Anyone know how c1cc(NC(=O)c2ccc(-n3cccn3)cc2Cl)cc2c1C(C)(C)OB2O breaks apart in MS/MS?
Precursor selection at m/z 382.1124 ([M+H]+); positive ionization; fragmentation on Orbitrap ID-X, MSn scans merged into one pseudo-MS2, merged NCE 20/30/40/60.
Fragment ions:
strong (>30%): 142.0527 [C9H6N2+] 205.0166 [C10H6ClN2O+]
medium (5-30%): 88.0308 107.0492 114.0339 115.0417 122.9996 [C7H4Cl+] 135.0805 [C9H11O+] 149.0153 150.0106 168.0213 177.0217 [C9H6ClN2+] 324.0721 [C16H12BClN3O2+] 338.1063 [C19H17ClN3O+] 382.1140 [C19H18BClN3O3+]
weak (<5%): 114.0465
